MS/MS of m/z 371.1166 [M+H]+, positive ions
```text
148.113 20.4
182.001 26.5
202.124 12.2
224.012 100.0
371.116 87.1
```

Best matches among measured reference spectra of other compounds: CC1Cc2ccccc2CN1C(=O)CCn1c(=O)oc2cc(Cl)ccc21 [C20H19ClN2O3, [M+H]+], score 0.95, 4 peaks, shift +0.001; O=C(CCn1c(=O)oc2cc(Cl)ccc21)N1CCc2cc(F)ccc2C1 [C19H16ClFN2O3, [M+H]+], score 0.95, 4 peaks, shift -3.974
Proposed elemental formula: C20H19ClN2O3
What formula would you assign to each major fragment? 224.012 C10H7ClNO3+; 182.001 C8H5ClNO2+; 148.113 C10H14N+
IHD? 12
Connectivity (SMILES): O=C(CCn1c(=O)oc2cc(Cl)ccc21)N1CCc2c(C)cccc2C1
Name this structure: 6-chloro-3-[3-(5-methyl-1,2,3,4-tetrahydroisoquinolin-2-yl)-3-oxopropyl]-2,3-dihydro-1,3-benzoxazol-2-one
Instrument: Bruker timsTOF Pro 2
Collision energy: 20 eV
Collision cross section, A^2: 191.1
